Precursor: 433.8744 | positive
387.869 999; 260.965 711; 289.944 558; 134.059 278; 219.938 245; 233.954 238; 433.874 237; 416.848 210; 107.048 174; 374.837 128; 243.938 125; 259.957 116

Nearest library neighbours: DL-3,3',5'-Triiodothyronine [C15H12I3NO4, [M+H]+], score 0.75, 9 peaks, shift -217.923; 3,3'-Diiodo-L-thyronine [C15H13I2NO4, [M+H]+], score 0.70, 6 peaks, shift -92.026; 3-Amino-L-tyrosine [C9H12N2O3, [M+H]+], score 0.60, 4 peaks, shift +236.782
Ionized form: [M+H]+
Which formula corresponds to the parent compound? C9H9I2NO3
What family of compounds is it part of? Organic acids and derivatives / Carboxylic acids and derivatives
Q: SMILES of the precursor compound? NC(Cc1cc(I)c(O)c(I)c1)C(=O)O
Common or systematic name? 3,5-Diiodo-L-tyrosine
Taxonomic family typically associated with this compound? Hominidae
MS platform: Orbitrap ID-X
Energy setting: stepped or merged NCE 20/30/60
